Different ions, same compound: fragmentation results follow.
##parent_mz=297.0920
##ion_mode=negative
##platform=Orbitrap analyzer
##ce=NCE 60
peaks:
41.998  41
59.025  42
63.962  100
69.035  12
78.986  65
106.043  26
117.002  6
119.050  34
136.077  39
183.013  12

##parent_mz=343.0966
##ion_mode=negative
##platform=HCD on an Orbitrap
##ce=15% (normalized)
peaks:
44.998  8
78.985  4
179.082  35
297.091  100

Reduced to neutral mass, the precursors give 298.0993 from 297.0920 as [M-H]-; 298.0984 from 343.0966 as [M+HCOO]-.
- What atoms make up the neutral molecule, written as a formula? C13H18N2O4S
- Assigned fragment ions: from the [M-H]- precursor, 136.077 C8H10NO-, 78.986 CH3O2S-, 63.962 O2S-, 59.025 CH3N2O-, 41.998 CNO-
- What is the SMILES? O=C(NCCc1ccc(O)cc1)NC1CCS(=O)(=O)C1
